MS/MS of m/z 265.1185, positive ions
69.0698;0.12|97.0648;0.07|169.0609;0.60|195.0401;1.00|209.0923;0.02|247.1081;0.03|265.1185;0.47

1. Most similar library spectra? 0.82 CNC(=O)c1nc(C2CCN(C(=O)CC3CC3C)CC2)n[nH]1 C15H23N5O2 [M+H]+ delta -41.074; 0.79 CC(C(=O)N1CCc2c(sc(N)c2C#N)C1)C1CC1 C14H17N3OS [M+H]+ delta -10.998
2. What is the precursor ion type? [M+H]+
3. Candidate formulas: C13H16N2O4 (+0.8 ppm), C8H17ClN6O2 (+4.1 ppm), C14H12N6 (-4.2 ppm); 7 CHNOPSFCl formulas within 5 ppm
4. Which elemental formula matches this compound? C13H16N2O4
5. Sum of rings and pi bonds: 7
6. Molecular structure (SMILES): COC(=O)c1cnc(NC(=O)C(C)C2CC2)c(O)c1
7. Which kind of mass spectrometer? Orbitrap ID-X
8. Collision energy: NCE 20
